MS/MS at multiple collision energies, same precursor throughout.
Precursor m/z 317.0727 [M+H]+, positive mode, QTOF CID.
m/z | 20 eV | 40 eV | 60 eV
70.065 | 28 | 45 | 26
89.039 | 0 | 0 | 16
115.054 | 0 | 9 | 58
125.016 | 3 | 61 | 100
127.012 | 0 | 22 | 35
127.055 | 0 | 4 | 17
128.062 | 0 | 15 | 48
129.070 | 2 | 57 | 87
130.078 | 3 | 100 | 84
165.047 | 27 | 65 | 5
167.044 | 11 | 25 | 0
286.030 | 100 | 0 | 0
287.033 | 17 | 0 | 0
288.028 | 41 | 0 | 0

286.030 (C12H13ClNO3S+) is most intense at low collision energy but is overtaken by 125.016 (C7H6Cl+) at high collision energy.
Fragments	286.030 C12H13ClNO3S+, 165.047 C10H10Cl+, 130.078 C10H10+, 129.070 C10H9+, 128.062 C10H8+, 127.055 C10H7+, 125.016 C7H6Cl+, 115.054 C9H7+
Formula	C13H17ClN2O3S
Smiles	CNS(=O)(=O)CC(=O)N1CCCC1c1ccccc1Cl
